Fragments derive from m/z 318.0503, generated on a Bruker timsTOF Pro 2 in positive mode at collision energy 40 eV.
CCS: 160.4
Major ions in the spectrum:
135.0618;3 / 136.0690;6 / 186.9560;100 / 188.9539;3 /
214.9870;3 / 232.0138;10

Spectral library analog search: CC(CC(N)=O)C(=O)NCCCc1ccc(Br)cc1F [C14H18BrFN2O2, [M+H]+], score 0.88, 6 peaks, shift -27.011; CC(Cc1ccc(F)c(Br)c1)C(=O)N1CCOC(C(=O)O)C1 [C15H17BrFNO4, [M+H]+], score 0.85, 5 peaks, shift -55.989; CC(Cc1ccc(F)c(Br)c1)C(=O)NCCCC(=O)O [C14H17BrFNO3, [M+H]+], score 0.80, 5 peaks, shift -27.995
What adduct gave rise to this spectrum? [M+H]+
State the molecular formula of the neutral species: C13H17BrFNO2
Label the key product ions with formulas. 232.0138 C9H12BrFN+; 214.9870 C9H9BrF+; 186.9560 C7H5BrF+; 136.0690 C9H9F+
The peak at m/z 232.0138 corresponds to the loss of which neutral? C4H6O2
Resolved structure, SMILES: COCCC(=O)NCCCc1ccc(Br)cc1F
